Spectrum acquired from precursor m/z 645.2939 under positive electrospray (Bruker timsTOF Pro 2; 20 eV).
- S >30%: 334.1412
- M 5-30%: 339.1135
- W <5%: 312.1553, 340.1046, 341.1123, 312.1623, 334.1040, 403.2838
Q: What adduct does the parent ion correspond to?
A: [2M+Na]+
Q: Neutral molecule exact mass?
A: 311.1521
Q: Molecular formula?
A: C19H21NO3
Q: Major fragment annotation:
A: 334.1412 C19H21NNaO3+
